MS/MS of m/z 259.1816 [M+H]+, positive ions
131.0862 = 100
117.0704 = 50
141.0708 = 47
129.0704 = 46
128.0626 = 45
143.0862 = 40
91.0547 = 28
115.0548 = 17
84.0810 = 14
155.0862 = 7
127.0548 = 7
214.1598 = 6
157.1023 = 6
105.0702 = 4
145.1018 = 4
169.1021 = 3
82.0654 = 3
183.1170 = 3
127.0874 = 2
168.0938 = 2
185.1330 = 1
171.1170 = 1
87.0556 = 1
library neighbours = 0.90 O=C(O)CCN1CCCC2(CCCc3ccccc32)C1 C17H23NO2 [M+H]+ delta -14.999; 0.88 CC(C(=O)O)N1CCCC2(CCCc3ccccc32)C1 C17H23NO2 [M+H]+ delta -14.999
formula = C16H22N2O
groups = amide, tertiary amine, benzene ring, pyrrolidine
name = 2-[2-(1,2,3,4-tetrahydronaphthalen-1-yl)pyrrolidin-1-yl]acetamide
smiles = NC(=O)CN1CCCC1C1CCCc2ccccc21
instrument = Bruker timsTOF Pro 2
collision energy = 40 eV
ccs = 156.9
